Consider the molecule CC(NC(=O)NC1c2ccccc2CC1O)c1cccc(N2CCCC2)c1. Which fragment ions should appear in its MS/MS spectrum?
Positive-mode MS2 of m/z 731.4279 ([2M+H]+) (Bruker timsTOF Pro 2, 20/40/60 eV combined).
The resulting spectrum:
366.218  100 = C22H28N3O2+
234.161  18 = C13H20N3O+
217.134  39 = C13H17N2O+
174.129  18 = C12H16N+
150.092  7 = C9H12NO+
133.066  16 = C9H9O+
